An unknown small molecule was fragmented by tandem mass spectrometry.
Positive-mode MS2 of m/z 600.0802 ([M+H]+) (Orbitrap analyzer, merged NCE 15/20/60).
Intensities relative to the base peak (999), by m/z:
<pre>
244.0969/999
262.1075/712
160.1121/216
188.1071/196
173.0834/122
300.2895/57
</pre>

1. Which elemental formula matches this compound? C27H26BrN3O6S
2. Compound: STAT3-IN-3
3. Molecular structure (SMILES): CCN(CC)c1ccc2cc(C(=O)N3CCN(C(=O)C4=Cc5c(Br)cccc5S4(=O)=O)CC3)c(=O)oc2c1
